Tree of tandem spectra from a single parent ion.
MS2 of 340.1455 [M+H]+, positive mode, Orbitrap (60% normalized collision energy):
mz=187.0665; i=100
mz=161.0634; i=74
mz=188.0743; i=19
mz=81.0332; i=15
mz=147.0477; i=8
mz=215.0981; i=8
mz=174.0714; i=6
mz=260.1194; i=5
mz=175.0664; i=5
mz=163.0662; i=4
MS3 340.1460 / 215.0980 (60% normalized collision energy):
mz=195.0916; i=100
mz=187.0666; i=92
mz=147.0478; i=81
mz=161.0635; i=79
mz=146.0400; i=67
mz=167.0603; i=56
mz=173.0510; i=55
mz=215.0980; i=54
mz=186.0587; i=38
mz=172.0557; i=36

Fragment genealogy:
C19H19FN3O2+, minus C6H7NO2 gives C13H12FN2+
- Chemical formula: C19H18FN3O2
- Structure, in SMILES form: O=C(NCc1ccco1)C1CCCN1c1ccnc2c(F)cccc12
